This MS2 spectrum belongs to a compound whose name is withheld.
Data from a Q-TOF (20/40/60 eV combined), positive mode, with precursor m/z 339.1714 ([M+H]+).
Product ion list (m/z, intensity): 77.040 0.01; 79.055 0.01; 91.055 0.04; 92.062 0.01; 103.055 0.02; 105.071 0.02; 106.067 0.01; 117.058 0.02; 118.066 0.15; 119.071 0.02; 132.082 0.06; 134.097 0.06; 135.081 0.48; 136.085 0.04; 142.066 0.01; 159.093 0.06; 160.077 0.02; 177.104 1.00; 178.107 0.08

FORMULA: C20H22N2O3
SMILES: c1(C)cc(OC)ccc1CC(=O)N1CC(C)NC(=O)c2ccccc21
